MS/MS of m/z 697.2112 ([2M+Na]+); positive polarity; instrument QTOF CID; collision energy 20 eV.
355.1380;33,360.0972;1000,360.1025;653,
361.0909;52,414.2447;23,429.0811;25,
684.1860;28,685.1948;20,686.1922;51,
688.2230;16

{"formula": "C15H19N3O4S"}
